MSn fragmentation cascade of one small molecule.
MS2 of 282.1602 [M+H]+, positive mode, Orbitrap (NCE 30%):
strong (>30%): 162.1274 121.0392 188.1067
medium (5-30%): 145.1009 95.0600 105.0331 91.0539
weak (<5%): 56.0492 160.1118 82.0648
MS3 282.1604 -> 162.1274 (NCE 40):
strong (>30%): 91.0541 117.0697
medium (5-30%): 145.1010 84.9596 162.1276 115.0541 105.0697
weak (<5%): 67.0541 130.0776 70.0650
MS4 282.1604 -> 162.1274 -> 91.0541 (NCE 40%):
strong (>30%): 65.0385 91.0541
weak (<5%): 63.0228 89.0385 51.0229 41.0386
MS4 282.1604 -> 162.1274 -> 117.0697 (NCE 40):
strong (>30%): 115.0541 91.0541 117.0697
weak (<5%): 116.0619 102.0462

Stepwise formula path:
C17H20N3O+ -(C6H4N2O)-> C11H16N+ -(C4H9N)-> C7H7+
C17H20N3O+ -(C6H4N2O)-> C11H16N+ -(C2H7N)-> C9H9+
formula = C17H19N3O
smiles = O=C(Nc1ccncc1)N1CCCCC1c1ccccc1
